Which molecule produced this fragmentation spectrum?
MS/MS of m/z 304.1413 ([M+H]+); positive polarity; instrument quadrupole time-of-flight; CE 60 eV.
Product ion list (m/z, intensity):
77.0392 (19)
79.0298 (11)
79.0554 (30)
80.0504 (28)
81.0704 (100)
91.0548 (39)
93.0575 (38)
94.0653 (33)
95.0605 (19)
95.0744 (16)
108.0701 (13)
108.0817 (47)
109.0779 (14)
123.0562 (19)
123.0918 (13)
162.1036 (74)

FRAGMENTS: 162.1036 C9H12N3+; 94.0653 C6H8N+; 81.0704 C6H9+; 80.0504 C5H6N+; 79.0554 C6H7+
FORMULA: C14H17N5O3
RDBE: 9
SMILES: Cc1nc(CC2CCCN(c3cnc(C(=O)O)cn3)C2)no1
